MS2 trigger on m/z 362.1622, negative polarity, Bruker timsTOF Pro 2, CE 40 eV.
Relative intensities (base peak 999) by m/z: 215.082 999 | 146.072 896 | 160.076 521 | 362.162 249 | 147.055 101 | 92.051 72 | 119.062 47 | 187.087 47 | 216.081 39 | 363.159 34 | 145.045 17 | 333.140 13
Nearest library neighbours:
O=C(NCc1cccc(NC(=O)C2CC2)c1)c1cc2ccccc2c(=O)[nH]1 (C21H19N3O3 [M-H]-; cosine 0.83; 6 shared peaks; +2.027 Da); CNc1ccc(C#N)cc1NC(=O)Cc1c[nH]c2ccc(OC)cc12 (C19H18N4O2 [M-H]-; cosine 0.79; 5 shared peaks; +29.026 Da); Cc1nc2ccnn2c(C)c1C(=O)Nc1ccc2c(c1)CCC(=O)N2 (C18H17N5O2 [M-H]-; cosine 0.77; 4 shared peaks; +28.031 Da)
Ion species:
[M-H]-
Neutral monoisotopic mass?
363.1695
Which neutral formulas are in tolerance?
C20H21N5O2 (-0.1 ppm), C12H25N7O4S (+1.7 ppm), C17H22FN5O3 (-3.3 ppm), C15H29F4NS2 (+4.7 ppm), C14H25F4NO5 (+7.1 ppm); 52 CHNOPSFCl formulas within 10 ppm
Formula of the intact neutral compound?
C20H21N5O2
What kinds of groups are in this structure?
amide; benzene ring; pyridine; pyrazole
Molecular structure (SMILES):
Cc1nn(C)c2ncc(C(=O)NCc3cccc(NC(=O)C4CC4)c3)cc12
